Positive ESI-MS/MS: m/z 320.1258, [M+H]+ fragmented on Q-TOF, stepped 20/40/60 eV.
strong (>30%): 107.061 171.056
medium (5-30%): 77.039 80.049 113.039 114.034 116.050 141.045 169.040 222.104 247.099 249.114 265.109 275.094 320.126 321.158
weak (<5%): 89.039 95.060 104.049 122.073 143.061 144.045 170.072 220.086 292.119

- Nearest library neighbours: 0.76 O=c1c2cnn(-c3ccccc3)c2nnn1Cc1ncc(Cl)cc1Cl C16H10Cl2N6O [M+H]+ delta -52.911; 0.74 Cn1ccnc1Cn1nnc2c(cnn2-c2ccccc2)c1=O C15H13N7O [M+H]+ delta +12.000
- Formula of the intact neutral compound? C16H13N7O
- Major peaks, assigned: 107.061 C6H7N2+, 77.039 C6H5+
- Which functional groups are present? benzene ring, pyrazole
- Proposed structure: Cc1cnc(Cn2nnc3c(cnn3-c3ccccc3)c2=O)cn1
